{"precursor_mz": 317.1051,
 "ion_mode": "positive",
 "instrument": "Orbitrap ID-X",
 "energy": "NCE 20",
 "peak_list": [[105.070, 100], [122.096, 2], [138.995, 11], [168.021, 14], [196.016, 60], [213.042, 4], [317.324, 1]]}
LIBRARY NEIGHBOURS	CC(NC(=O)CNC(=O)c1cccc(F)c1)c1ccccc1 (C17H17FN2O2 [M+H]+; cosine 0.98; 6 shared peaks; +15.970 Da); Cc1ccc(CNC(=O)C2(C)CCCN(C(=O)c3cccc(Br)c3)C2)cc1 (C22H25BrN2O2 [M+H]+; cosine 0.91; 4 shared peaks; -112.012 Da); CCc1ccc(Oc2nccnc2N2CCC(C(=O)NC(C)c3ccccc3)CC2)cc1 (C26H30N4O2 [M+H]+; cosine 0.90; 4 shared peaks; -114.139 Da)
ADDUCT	[M+H]+
CANDIDATE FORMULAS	C17H17ClN2O2 (-0.1 ppm), C10H17ClN8S (-2.3 ppm), C12H18Cl2N6 (+2.6 ppm), C13H18FN2O4P (-3.2 ppm); 27 CHNOPSFCl formulas within 5 ppm
FORMULA	C17H17ClN2O2
FRAGMENTS	213.042 C9H10ClN2O2+; 196.016 C9H7ClNO2+; 168.021 C8H7ClNO+; 138.995 C7H4ClO+; 105.070 C8H9+
SMILES	CC(NC(=O)CNC(=O)c1cccc(Cl)c1)c1ccccc1
